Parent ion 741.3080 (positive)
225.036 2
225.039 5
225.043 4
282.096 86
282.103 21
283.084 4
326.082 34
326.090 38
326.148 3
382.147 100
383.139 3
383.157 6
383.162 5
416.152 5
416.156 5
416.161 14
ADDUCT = [2M+Na]+
NEUTRAL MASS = 359.1594
FORMULA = C17H21N5O4
PRECURSOR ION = C34H42N10NaO8+
FRAGMENTS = 282.096 C12H13N5NaO2+
SMILES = CC(C)(C)OC(=O)NC(C)(C)c1noc(-c2cccc3[nH]c(=O)[nH]c23)n1
NAME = tert-butyl N-{2-[5-(2-oxo-2,3-dihydro-1H-1,3-benzodiazol-4-yl)-1,2,4-oxadiazol-3-yl]propan-2-yl}carbamate
INSTRUMENT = Bruker timsTOF Pro 2
COLLISION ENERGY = 40 eV
CCS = 269.8
